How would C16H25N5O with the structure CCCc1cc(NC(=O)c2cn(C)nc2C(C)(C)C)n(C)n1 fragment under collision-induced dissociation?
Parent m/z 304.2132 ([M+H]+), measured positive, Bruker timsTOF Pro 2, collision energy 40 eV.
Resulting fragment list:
165.1031	999	C9H13N2O+
123.0561	112	C6H7N2O+
147.0926	57	C9H11N2+
140.1190	47	C7H14N3+
150.0792	37
122.0847	27	C7H10N2+
106.0658	26	C7H8N+
